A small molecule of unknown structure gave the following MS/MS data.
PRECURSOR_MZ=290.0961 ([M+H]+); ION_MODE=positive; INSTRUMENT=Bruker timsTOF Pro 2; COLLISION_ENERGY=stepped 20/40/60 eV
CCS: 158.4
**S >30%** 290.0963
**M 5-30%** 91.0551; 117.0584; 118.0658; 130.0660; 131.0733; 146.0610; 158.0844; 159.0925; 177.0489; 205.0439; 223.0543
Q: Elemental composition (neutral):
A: C14H15N3O2S
Q: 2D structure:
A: Cc1cccc(-n2ccnc2S(=O)(=O)CCCC#N)c1
